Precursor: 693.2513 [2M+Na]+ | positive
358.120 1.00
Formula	C16H21N3O3S
Instrument	Bruker timsTOF Pro 2
Collision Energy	40 eV
Ccs	248.6
